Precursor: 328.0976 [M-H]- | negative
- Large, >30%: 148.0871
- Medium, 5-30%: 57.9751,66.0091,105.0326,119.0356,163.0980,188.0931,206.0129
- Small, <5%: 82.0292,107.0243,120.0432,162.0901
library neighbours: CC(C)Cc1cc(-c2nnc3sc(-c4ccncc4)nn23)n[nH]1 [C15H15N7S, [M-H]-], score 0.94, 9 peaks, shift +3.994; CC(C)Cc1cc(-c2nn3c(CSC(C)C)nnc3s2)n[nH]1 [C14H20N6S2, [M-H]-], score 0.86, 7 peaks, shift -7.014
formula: C14H15N7OS
precursor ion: C14H14N7OS-
fragments: 206.0129 C7H4N5OS-, 82.0292 C4H4NO-
smiles: c12nnc(-c3cc(CC(C)C)[nH]n3)n1nc(-c1cc(C)on1)s2
instrument: Orbitrap ID-X
collision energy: NCE 60
